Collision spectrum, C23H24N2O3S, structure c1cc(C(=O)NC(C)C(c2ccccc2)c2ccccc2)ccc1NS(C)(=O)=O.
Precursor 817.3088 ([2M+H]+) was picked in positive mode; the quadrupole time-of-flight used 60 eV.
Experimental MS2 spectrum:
m/e = 91.054 117.070 167.086 195.117 198.023 212.145 215.048
Abund = 32 23 4 100 85 2 16
CCS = 287.5
